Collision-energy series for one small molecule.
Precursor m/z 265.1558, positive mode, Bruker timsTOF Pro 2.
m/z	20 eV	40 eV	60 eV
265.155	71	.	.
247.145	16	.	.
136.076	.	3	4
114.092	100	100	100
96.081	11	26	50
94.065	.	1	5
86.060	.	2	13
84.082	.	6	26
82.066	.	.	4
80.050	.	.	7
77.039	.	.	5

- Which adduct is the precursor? [M+H]+
- Which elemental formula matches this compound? C14H20N2O3
- What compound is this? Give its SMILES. COc1cccc(NC(=O)CN2CCCC(O)C2)c1
